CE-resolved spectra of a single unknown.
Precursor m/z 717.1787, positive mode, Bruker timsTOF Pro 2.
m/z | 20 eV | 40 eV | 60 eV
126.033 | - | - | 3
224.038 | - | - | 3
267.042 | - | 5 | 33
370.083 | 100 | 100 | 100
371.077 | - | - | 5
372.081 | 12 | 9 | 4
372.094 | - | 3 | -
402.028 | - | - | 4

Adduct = [2M+Na]+
Fragments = 370.083 C16H17N3NaO4S+
Formula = C16H17N3O4S
Name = 1-{2-[(5-phenyl-1,3,4-oxadiazol-2-yl)sulfanyl]acetyl}piperidine-4-carboxylic acid
Smiles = c1(SCC(=O)N2CCC(C(=O)O)CC2)nnc(-c2ccccc2)o1
